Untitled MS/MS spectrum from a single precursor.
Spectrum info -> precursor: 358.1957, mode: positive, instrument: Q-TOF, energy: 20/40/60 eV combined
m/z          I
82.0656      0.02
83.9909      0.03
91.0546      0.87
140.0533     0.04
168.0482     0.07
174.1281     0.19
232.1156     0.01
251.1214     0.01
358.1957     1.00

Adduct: [M+H]+. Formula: C20H27N3OS. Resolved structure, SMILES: CC(C)(C)c1ncc(C(=O)NC2CCN(Cc3ccccc3)CC2)s1.
